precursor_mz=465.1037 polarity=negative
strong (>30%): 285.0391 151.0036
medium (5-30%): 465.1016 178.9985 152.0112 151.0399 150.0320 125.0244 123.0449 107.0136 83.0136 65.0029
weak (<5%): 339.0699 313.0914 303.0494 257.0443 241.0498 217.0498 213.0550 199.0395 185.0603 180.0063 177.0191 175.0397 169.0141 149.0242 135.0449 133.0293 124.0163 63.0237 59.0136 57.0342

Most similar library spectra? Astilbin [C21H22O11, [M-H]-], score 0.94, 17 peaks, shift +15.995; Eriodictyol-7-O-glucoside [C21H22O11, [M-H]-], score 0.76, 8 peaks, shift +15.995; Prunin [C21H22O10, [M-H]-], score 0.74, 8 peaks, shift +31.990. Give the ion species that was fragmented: [M-H]-. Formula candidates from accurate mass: C21H22O12 (-0.3 ppm), C18H34Cl2FO2PS2 (+2.3 ppm), C19H28Cl2F4O2S (-2.9 ppm), C15H18ClF3N8O4 (+3.9 ppm), C14H27O15P (+4.8 ppm); 197 CHNOPSFCl formulas within 5 ppm. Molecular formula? C21H22O12. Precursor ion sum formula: C21H21O12-. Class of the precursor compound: Flavonoids / Flavonoid glycosides. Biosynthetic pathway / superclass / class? Shikimates and Phenylpropanoids > Flavonoids > Dihydroflavonols. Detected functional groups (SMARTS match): ketone; phenol; alcohol; glycoside; benzene ring. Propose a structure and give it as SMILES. OC1C(CO)OC(OC2C(=O)c3c(O)cc(O)cc3OC2c2ccc(O)c(O)c2)C(O)C1O. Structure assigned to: Taxifolin-3-glucoside. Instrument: Orbitrap ID-X. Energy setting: stepped or merged NCE 20/30/60.
